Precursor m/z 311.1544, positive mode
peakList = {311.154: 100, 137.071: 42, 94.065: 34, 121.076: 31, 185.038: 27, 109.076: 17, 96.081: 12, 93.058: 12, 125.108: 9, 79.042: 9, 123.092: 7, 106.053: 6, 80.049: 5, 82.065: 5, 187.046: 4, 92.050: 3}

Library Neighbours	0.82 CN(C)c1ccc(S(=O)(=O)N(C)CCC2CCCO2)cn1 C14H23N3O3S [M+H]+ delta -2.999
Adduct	[M+H]+
Formula	C14H22N4O2S
Fragments	185.038 C7H9N2O2S+, 121.076 C7H9N2+, 94.065 C6H8N+
Smiles	O=S(=O)(c1ccc(N(C)C)nc1)N1CCCC2CNCC21
Instrument	Bruker timsTOF Pro 2
Collision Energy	stepped 20/40/60 eV
Ccs	173.9
